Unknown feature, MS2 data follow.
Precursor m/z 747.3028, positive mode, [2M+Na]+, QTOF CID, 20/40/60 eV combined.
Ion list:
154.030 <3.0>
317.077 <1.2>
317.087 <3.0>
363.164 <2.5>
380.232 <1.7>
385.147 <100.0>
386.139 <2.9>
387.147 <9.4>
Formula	C18H23FN4OS
Smiles	C1CCCC1n1c(SCC(=O)NC(C)C)nnc1-c1ccccc1F
Name	2-{[4-cyclopentyl-5-(2-fluorophenyl)-4H-1,2,4-triazol-3-yl]sulfanyl}-N-(propan-2-yl)acetamide
